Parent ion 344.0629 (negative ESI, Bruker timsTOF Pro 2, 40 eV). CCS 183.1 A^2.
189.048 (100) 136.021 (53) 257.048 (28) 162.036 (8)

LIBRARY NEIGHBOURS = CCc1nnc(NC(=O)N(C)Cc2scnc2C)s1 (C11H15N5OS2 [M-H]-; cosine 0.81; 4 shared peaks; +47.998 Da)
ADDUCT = [M-H]-
FORMULA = C15H12FN5O2S
RDBE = 12
GROUPS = amide, benzene ring, aryl fluoride
SMILES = CCc1nnc(NC(=O)c2ccc(=O)n(-c3ccc(F)cc3)n2)s1
